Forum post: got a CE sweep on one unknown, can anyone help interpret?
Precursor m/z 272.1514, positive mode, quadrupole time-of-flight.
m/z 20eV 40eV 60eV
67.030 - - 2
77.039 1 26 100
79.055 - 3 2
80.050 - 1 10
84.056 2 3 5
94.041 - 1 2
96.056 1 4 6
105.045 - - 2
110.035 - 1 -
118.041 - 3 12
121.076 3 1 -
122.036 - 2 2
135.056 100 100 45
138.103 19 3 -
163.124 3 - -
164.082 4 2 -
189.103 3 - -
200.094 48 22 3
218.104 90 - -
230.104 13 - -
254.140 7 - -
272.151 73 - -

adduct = [M+H]+
fragments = 230.104 C11H12N5O+, 218.104 C10H12N5O+, 200.094 C10H10N5+, 138.103 C7H12N3+, 135.056 C7H7N2O+, 118.041 C6H4N3+
formula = C14H17N5O
name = 5-cyclopropyl-N-[1-(cyclopropylmethyl)-1H-pyrazol-5-yl]-1H-pyrazole-3-carboxamide
smiles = O=C(Nc1ccnn1CC1CC1)c1cc(C2CC2)[nH]n1
